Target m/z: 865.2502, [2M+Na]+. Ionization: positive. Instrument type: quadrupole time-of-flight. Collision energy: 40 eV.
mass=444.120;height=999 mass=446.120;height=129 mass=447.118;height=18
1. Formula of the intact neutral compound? C19H23N3O6S
2. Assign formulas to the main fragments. 444.120 C19H23N3NaO6S+
